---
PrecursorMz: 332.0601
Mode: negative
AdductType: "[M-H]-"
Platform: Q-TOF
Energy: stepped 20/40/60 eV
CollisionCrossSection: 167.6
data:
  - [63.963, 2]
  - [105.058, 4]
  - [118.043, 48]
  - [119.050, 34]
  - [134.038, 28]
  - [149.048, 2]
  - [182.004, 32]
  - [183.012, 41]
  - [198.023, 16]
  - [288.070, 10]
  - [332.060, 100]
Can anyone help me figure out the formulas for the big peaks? 288.070 C15H14NO3S-, 198.023 C8H8NO3S-, 183.012 C8H7O3S-, 182.004 C8H6O3S-, 134.038 C8H6O2-, 119.050 C8H7O-, 118.043 C8H6O-, 105.058 C7H7N-
Composition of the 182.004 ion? C8H6O3S-
Identify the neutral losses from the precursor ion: CO2 (carbon dioxide) to 288.070
Q: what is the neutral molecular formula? C16H15NO5S
Q: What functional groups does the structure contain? carboxylic acid; aniline nitrogen; sulfonamide; benzene ring
Output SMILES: Cc1c(NS(=O)(=O)c2ccc3c(c2)CCO3)cccc1C(=O)O
